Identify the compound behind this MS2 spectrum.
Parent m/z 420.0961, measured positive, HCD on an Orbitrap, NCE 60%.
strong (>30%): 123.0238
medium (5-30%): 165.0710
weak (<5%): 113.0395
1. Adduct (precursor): [M+H]+
2. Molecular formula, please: C21H23BrFNO2
3. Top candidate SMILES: O=C(CCCN1CCC(O)(c2ccc(Br)cc2)CC1)c1ccc(F)cc1
4. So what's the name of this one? bromperidol
